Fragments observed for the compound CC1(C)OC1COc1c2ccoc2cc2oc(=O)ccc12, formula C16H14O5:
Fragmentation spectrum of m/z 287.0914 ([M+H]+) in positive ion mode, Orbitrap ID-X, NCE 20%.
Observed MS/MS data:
57.070 12 | 59.049 6 | 85.065 24 | 203.034 100 | 287.091 80
